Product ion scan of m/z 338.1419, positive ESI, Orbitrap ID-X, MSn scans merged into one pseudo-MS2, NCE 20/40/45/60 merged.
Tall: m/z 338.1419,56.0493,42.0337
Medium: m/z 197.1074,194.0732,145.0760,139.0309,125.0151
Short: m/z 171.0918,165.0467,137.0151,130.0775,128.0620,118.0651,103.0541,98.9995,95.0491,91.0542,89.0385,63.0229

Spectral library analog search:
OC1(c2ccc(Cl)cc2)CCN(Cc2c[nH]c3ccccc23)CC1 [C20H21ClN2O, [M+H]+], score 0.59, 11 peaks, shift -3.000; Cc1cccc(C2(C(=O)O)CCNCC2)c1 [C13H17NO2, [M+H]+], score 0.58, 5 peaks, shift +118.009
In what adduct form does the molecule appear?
[M+H]+
Chemical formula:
C20H20ClN3
Which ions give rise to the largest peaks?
194.0732 C11H13ClN+, 56.0493 C3H6N+, 42.0337 C2H4N+
Predicted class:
Benzenoids > Benzene and substituted derivatives > Diphenylmethanes
What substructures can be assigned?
secondary amine, benzene ring, piperidine, pyrazole, aryl chloride
Candidate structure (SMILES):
C1CNCCC1(c1ccc(Cl)cc1)c1ccc(-c2cn[nH]c2)cc1
